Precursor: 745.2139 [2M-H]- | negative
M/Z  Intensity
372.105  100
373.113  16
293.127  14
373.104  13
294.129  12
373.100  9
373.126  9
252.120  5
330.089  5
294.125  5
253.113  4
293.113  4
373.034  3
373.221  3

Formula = C18H19N3O4S
Smiles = CC(=O)N1CCc2cc(NC(=O)c3cccc(NS(C)(=O)=O)c3)ccc21
Name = N-(1-acetyl-2,3-dihydro-1H-indol-5-yl)-3-methanesulfonamidobenzamide
Instrument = Bruker timsTOF Pro 2
Collision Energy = 60 eV
Ccs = 266.4
